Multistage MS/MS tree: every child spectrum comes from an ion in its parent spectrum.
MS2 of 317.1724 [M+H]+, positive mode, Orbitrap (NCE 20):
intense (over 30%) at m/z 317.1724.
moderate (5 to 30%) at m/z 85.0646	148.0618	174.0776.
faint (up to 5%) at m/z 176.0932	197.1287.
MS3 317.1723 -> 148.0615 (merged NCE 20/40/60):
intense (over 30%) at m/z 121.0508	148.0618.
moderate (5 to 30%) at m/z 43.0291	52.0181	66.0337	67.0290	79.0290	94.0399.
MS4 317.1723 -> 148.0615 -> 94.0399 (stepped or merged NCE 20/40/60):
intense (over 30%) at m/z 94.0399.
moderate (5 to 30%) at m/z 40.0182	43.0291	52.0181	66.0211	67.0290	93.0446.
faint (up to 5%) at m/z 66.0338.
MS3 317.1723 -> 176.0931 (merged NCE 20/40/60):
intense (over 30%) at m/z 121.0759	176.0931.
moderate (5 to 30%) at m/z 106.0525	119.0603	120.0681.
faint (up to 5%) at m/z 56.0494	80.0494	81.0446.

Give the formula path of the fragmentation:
C15H21N6O2+ -(C9H15NO2)-> C6H6N5+ -(C2H2N2)-> C4H4N3+
C15H21N6O2+ -(C7H11NO2)-> C8H10N5+
Formula	C15H20N6O2
Smiles	CN(C(=O)C1CCCCO1)C1CN(c2ccc3nncn3n2)C1
